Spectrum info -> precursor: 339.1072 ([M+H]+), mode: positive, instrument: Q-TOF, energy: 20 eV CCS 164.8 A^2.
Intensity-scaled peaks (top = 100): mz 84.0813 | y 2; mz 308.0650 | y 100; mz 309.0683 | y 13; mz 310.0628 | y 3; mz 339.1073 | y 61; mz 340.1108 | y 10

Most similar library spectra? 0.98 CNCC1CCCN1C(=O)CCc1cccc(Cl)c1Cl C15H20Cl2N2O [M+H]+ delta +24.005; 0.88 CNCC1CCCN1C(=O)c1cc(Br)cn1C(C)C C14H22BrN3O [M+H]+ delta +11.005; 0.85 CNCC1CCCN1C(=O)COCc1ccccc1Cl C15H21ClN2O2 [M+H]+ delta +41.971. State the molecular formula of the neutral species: C16H23BrN2O. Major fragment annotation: 308.0650 C15H19BrNO+. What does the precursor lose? CH5N (methylamine) to 308.0650. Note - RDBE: 6. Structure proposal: CNCC1CCCN1C(=O)CC(C)c1ccccc1Br. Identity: 3-(2-bromophenyl)-1-{2-[(methylamino)methyl]pyrrolidin-1-yl}butan-1-one.
